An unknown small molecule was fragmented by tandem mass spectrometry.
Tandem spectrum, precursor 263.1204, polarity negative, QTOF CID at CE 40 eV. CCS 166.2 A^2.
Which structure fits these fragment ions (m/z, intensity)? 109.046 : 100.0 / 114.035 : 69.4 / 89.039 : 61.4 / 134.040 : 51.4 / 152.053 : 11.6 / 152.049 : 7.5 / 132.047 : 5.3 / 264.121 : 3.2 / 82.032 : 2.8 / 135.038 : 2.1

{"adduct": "[M-H]-", "formula": "C14H17FN2O2", "smiles": "CCN1CC(NC(=O)c2ccc(C)c(F)c2)CC1=O"}
